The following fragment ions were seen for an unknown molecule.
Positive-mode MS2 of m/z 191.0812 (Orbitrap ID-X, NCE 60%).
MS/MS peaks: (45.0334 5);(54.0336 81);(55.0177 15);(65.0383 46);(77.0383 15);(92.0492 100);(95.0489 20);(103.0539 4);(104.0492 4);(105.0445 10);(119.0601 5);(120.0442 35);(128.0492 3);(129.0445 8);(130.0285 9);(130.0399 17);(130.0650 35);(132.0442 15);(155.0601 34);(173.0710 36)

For [M+H]+ the neutral molecule weighs 191.0812 - 1.0073 = 190.0739.
At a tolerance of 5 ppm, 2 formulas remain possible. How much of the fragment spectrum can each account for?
C10H10N2O2 -1.6 ppm, 90%
C5H11ClN6 +2.9 ppm, 26%
Only C10H10N2O2 explains m/z 173.0710, assigning it to C10H9N2O+; C5H11ClN6 does not.
Selected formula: C10H10N2O2 (error -1.6 ppm, RDBE 7).
Formulas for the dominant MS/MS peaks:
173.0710 C10H9N2O+, loss of water (H2O)
155.0601 C10H7N2+, loss of two waters (H4O2)
130.0285 C8H4NO+, loss of C2H7NO
129.0445 C8H5N2+, loss of C2H6O2
119.0601 C7H7N2+, loss of C3H4O2
77.0383 C6H5+, loss of C4H6N2O2; phenyl
45.0334 C2H5O+, loss of C8H6N2O
Suggested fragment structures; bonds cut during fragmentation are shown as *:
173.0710 *C(C)c1nc(=O)c2ccccc2[nH]1
Best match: Chrysogine (C10H10N2O2), SMILES CC(O)c1nc(=O)c2ccccc2[nH]1
Documented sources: Penicillium chrysogenum, Gibberella pulicaris, Fusarium roseum
